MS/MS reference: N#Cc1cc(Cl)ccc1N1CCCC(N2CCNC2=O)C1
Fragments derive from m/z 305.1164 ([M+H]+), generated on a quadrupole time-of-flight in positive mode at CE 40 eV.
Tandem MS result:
99.056 | 6 = C4H7N2O+
143.073 | 6 = C10H9N+
155.064 | 6
156.073 | 6
163.006 | 35 = C8H4ClN2+
165.022 | 30 = C8H6ClN2+
167.074 | 29 = C12H9N+
169.077 | 6 = C11H9N2+
183.092 | 17 = C12H11N2+
184.100 | 24 = C12H12N2+
191.039 | 28 = C10H8ClN2+
202.042 | 16 = C12H9ClN+
203.040 | 9 = C11H8ClN2+
219.069 | 100 = C12H12ClN2+
